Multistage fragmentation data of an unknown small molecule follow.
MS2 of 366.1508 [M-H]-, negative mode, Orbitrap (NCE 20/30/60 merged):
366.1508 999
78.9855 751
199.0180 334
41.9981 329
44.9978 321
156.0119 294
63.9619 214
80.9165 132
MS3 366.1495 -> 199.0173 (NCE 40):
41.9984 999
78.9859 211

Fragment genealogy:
C17H24N3O4S- -(C10H17NO)-> C7H7N2O3S-
Q: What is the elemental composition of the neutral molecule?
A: C17H25N3O4S
Q: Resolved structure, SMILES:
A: CC(C)CNC(=O)C1CCN(C(=O)c2ccc(S(C)(=O)=O)nc2)CC1
